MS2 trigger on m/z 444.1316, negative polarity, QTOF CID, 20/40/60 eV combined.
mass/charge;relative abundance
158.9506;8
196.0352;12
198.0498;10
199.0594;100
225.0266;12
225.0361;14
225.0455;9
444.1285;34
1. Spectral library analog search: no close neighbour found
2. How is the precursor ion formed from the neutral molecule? [M-H]-
3. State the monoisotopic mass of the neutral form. 445.1382
4. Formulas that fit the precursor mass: C17H24ClF4N3O4 (-0.6 ppm), C23H27NO4S2 (+1.6 ppm), C18H28ClF3NO4P (-1.8 ppm), C13H26F3NO12 (-4.1 ppm); 235 CHNOPSFCl formulas within 10 ppm
5. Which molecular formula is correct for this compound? C23H27NO4S2
6. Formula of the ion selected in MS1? C23H26NO4S2-
7. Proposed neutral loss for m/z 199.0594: C10H15NO4S
8. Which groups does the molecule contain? amide; sulfone; thioether; benzene ring
9. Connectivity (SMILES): O=C(C(Sc1ccccc1)c1ccccc1)N(CC1CCCO1)C1CCS(=O)(=O)C1
